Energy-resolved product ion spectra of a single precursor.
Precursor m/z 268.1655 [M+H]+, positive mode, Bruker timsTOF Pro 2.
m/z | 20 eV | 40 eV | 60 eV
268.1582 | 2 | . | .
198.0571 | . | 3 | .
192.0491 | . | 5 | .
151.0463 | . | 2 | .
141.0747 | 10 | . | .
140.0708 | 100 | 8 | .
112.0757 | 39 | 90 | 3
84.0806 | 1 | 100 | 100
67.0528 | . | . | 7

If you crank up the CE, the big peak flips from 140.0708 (C7H10NO2+) to 84.0806 (C5H10N+).
- What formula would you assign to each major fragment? 140.0708 C7H10NO2+; 112.0757 C6H10NO+; 84.0806 C5H10N+
- Identify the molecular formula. C13H21N3O3
- Which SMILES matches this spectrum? C1CCCC(=O)N1CC(=O)N1CCNC(=O)CC1C
